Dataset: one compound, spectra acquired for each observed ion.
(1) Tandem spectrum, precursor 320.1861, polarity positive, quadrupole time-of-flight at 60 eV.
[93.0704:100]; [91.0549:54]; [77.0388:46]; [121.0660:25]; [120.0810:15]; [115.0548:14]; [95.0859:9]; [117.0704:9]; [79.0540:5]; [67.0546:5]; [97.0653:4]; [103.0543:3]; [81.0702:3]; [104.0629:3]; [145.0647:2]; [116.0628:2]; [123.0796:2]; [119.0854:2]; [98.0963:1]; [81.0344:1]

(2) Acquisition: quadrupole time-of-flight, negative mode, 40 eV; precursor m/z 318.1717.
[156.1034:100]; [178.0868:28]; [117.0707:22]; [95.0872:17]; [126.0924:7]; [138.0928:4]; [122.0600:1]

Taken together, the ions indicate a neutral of 319.1788 from 320.1861 as [M+H]+, 319.1790 from 318.1717 as [M-H]-.
Formula	C18H25NO4
Fragments	from the [M-H]- precursor, 178.0868 C10H12NO2-, 156.1034 C8H14NO2-, 126.0924 C7H12NO-, 117.0707 C9H9-, 95.0872 C7H11-
Smiles	Cc1ccccc1C(CC(=O)O)NC(=O)CCC1CCOCC1
